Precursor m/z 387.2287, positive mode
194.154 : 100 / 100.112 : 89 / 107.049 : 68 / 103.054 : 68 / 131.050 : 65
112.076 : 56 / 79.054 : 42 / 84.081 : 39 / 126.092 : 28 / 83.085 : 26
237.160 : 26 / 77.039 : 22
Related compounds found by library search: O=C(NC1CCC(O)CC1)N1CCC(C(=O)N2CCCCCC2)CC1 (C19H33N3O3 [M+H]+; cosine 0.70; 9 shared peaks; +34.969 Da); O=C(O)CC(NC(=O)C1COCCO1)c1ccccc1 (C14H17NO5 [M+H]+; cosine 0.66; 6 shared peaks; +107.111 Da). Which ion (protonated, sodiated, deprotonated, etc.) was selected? [M+H]+. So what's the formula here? C22H30N2O4. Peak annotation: 194.154 C12H20NO+; 131.050 C9H7O+; 112.076 C6H10NO+; 107.049 C7H7O+; 103.054 C8H7+; 100.112 C6H14N+; 84.081 C5H10N+; 79.054 C6H7+. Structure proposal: CC1CCCN(C(=O)C2CCN(C(=O)CC(C(=O)O)c3ccccc3)CC2)C1. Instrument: Bruker timsTOF Pro 2. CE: 60 eV. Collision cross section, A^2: 195.3.
